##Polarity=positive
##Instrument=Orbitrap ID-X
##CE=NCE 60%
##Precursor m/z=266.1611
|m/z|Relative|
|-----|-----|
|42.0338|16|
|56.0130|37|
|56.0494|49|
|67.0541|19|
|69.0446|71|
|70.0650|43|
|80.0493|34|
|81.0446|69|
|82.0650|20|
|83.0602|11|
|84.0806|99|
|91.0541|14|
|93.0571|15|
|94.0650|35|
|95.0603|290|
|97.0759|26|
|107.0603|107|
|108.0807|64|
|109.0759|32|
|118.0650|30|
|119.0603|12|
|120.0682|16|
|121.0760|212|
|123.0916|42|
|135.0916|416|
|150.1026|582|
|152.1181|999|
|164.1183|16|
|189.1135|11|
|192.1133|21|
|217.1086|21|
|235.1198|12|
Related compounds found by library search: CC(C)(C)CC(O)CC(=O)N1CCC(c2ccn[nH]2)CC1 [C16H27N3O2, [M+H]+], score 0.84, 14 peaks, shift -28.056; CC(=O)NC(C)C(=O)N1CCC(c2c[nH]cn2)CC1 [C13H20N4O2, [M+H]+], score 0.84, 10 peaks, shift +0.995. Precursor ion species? [M+H]+. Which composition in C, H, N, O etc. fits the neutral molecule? C12H19N5O2. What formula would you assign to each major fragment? 152.1181 C8H14N3+, 150.1026 C8H12N3+, 135.0916 C8H11N2+, 121.0760 C7H9N2+, 95.0603 C5H7N2+. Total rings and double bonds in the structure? 6. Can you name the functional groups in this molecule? amide; urea; piperidine; imidazole. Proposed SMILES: CNC(=O)NCC(=O)N1CCC(c2cnc[nH]2)CC1.
